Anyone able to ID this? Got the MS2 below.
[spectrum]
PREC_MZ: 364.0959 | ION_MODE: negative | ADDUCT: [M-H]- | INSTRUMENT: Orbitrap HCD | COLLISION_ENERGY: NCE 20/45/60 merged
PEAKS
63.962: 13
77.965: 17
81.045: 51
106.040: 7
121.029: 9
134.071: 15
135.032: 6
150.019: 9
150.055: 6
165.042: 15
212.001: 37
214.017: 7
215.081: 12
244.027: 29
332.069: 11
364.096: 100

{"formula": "C16H19N3O5S", "smiles": "COC(=O)c1ccc(OC)c(S(=O)(=O)NC2CCn3nccc3C2)c1"}
